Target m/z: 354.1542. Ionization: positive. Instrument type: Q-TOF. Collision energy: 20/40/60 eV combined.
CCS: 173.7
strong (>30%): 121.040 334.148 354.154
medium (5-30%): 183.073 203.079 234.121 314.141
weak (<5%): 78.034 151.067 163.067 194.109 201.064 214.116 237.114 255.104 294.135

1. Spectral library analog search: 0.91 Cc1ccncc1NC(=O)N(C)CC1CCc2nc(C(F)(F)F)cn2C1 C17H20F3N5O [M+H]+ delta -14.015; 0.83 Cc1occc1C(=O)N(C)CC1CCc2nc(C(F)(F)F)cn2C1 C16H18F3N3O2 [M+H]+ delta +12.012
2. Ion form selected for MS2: [M+H]+
3. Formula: C16H18F3N5O
4. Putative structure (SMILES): CN(CC1CCc2nc(C(F)(F)F)cn2C1)C(=O)Nc1cccnc1
